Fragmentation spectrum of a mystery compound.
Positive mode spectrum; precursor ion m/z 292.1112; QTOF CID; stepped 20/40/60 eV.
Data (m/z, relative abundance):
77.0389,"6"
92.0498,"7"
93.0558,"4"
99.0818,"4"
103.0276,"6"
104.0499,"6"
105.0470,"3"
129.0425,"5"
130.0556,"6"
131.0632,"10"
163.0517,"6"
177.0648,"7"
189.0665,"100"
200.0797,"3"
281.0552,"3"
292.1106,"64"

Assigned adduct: [M+H]+. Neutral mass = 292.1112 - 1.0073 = 291.1039 Da.
10 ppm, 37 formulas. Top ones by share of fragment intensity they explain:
C14H17N3O2S -0.8 ppm, 96%
C9H17F4N3OS +3.7 ppm, 87%
C12H16F3N3S +7.6 ppm, 93%
C10H13N9S +8.5 ppm, 96%
Equally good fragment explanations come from C14H17N3O2S and C10H13N9S. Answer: C14H17N3O2S, with -0.8 ppm error and RDBE 8.
With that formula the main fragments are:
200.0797 C11H10N3O+, loss of C3H8OS
189.0665 C10H9N2O2+, loss of C4H9NS
177.0648 C9H9N2O2+, loss of C5H9NS
129.0425 C8H5N2+, loss of C6H13NO2S
Which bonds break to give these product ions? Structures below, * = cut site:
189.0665 *Cc1cn2cccc(C(=O)OC)c2n1
177.0648 *c1cn2cccc(C(=O)OC)c2n1
129.0425 *Cc1cn2cccc(*)c2n1
Note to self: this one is COC(=O)c1cccn2cc(CN3CCSCC3)nc12, C14H17N3O2S.
